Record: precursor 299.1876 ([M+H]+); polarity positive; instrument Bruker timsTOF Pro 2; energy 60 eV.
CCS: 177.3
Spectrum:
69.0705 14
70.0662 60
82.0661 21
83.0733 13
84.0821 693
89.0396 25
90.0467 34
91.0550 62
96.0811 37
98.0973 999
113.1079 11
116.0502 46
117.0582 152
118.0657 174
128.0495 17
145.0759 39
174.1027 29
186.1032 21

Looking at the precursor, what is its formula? C17H23N4O+
The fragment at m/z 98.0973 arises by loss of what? C11H11N3O
Peaks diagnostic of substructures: 84.0821 = tetrahydropyridinium (piperidine type)
So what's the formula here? C17H22N4O
Which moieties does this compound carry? amide; benzene ring; piperidine
Enter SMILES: Cc1cccc(-c2nc(C)nn2CC(=O)N2CCCCC2)c1
